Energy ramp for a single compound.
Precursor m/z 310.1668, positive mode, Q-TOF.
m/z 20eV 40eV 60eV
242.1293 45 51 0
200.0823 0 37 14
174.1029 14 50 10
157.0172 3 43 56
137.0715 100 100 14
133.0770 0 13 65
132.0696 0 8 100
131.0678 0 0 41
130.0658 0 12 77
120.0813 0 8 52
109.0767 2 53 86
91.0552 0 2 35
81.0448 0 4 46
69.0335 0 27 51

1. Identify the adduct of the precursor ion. [M+H]+
2. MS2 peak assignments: 242.1293 C14H16N3O+; 200.0823 C11H10N3O+; 174.1029 C10H12N3+; 137.0715 C7H9N2O+; 109.0767 C6H9N2+; 91.0552 C7H7+; 81.0448 C4H5N2+; 69.0335 C4H5O+
3. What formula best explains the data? C17H19N5O
4. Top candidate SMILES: Cc1ccccc1-n1nccc1NC(=O)CCCn1cccn1
5. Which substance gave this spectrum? N-[1-(2-methylphenyl)-1H-pyrazol-5-yl]-4-(1H-pyrazol-1-yl)butanamide
